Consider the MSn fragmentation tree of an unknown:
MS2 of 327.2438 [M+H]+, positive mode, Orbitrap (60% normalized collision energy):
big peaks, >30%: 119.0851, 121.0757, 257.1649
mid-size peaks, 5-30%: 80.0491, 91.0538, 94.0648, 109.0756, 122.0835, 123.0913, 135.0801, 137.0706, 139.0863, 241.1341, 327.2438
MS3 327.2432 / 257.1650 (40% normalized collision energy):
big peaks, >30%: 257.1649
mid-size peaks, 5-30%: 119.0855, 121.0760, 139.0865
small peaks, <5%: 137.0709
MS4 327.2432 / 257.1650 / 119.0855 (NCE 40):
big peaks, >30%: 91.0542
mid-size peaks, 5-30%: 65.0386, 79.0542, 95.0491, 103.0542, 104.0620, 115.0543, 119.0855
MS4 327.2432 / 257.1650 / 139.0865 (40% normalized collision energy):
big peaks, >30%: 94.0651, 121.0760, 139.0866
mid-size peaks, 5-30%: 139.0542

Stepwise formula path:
C21H31N2O+, minus C5H10 gives C16H21N2O+, minus C7H10N2O gives C9H11+
C21H31N2O+, minus C5H10 gives C16H21N2O+, minus C9H10 gives C7H11N2O+
{"formula": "C21H30N2O", "smiles": "CCC(CC)Nc1cc(C)nc(Oc2c(C)cc(C)cc2C)c1C"}
